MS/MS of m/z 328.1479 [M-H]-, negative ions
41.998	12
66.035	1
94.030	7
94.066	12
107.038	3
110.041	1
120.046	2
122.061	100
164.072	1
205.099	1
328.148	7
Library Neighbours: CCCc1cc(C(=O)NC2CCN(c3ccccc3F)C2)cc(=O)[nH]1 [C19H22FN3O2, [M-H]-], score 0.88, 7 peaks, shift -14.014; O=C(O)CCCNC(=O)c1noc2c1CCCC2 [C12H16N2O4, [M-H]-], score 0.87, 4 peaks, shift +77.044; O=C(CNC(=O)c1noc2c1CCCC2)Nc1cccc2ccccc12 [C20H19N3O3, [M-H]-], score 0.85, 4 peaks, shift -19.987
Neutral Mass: 329.1540
Formula: C18H20FN3O2
Groups: amide, aniline nitrogen, benzene ring, pyridine, pyrrolidine, aryl fluoride
Smiles: CCc1cc(C(=O)NC2CCN(c3ccccc3F)C2)cc(=O)[nH]1
Instrument: Orbitrap ID-X
Collision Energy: 45% (normalized)
